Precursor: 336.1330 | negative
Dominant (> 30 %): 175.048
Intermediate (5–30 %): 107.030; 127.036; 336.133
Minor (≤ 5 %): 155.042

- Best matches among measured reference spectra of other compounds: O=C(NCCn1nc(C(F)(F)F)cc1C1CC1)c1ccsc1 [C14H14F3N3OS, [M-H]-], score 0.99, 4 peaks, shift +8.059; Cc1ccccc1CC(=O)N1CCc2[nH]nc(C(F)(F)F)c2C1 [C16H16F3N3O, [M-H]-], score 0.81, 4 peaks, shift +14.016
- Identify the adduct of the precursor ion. [M-H]-
- Which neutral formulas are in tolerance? C17H18F3N3O (+0.2 ppm), C13H24ClN3O5 (-0.5 ppm), C15H15N9O (+1.0 ppm), C14H19F4N3O2 (-3.2 ppm), C14H20ClN7O (-4.5 ppm); 23 CHNOPSFCl formulas within 5 ppm
- Formula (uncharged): C17H18F3N3O
- Elemental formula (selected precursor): C17H17F3N3O-
- Annotate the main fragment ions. 175.048 C7H6F3N2-; 155.042 C7H5F2N2-
- Report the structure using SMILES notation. Cc1ccccc1C(=O)NCCn1nc(C(F)(F)F)cc1C1CC1
- Which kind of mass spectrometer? Orbitrap ID-X
- Which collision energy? merged NCE 20/30/60
